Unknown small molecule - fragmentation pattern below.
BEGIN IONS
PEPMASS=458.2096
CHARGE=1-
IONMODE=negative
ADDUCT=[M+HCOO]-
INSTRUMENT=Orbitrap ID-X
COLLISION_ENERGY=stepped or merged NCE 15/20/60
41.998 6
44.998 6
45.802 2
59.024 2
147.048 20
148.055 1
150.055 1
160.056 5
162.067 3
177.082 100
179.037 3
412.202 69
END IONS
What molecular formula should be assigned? C23H28FN3O3
Enter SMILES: COc1ccc(C(NC(=O)NCCc2c[nH]c3ccc(F)cc23)C(C)C)cc1OC
